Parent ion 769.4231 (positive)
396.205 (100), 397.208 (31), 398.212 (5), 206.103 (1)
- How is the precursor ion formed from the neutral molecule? [2M+Na]+
- Formula: C21H28FN3O2
- Formula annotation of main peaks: 396.205 C21H28FN3NaO2+
- Which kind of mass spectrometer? Bruker timsTOF Pro 2
- CE: stepped 20/40/60 eV
- CCS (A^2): 269.8
